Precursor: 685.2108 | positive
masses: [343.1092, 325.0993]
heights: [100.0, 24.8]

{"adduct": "[2M+H]+", "neutral_mass": "342.1016", "formula": "C18H15FN2O4", "instrument": "Bruker timsTOF Pro 2", "collision_energy": "20 eV", "ccs": "235.4"}
